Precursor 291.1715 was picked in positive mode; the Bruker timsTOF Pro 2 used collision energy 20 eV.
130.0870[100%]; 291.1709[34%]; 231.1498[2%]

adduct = [M+H]+
formula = C16H22N2O3
smiles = O=C(CN1CC(O)CC1CO)N1CCCc2ccccc21
